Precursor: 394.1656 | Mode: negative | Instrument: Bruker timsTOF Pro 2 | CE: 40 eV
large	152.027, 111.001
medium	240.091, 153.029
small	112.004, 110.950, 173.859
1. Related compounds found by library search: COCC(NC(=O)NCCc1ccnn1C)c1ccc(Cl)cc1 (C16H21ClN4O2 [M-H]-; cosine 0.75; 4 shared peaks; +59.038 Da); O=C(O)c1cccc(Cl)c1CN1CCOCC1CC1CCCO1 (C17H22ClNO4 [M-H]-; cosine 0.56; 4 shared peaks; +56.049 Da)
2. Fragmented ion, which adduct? [M+HCOO]-
3. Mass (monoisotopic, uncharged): 349.1669
4. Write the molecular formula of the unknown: C17H24ClN5O
5. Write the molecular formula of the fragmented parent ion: C18H25ClN5O3-
6. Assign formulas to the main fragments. 240.091 C11H15ClN3O-, 152.027 C8H7ClN-, 111.001 C6H4Cl-
7. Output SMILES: CN(C)CC(NC(=O)NCCc1ccnn1C)c1ccc(Cl)cc1
